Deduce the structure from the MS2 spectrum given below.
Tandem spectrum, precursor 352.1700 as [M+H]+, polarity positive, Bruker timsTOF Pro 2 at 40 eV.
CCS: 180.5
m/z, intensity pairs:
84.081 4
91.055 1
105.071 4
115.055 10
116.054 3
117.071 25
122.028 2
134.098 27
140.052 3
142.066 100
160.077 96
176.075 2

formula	C17H25N3O3S
smiles	CCS(=O)(=O)N1CCC(NC(=O)N2CCc3ccccc3C2)CC1
name	N-[1-(ethanesulfonyl)piperidin-4-yl]-1,2,3,4-tetrahydroisoquinoline-2-carboxamide
